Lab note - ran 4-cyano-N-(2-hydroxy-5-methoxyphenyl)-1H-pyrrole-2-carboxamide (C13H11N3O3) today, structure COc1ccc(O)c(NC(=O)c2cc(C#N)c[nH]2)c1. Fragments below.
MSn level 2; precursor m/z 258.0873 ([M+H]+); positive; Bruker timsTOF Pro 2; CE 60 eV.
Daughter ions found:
#mz	relative abundance
64.019	121
80.026	128
91.030	632
95.050	1000
107.037	164
119.024	369
122.060	135
123.045	360
Ion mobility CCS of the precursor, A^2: 164.1
